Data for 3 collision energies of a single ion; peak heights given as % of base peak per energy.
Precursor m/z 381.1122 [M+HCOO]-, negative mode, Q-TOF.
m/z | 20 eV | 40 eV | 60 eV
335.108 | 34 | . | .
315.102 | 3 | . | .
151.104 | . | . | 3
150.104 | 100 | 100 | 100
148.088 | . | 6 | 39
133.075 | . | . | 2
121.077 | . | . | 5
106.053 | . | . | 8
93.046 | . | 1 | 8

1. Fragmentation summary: 335.108 C16H17ClFN4O-, 150.104 C8H12N3-, 148.088 C8H10N3-
2. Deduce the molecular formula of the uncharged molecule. C16H18ClFN4O
3. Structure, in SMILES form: O=C(NCc1ccc(Cl)cc1F)N1CCC(c2ccn[nH]2)CC1
